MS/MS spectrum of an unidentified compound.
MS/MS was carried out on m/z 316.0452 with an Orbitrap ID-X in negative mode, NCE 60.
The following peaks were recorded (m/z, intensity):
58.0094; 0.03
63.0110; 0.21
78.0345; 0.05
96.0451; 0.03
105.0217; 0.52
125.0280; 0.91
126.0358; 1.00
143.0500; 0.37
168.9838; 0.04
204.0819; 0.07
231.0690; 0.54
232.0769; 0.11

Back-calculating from [M-H]-, 316.0452 + 1.0073 yields a neutral mass of 317.0525 Da.
Elemental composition C16H12FNO3S (+0.9 ppm, RDBE 11), picked from 33 formulas within 5 ppm.
Observed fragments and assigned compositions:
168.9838 C6H3NO3S-, loss of C10H8F
126.0358 C6H5FNO-, loss of C10H6O2S
105.0217 C6H3NO-, loss of C10H8FO2S
78.0345 C5H4N-, loss of C11H7FO3S
Fragment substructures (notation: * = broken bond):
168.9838 *c1c(O)cccc1NS(*)(=O)=O
126.0358 *Nc1cccc(O)c1F
105.0217 *Nc1cccc(O)c1*
In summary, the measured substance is O=S(=O)(Nc1cccc(O)c1F)c1cccc2ccccc12, of composition C16H12FNO3S.
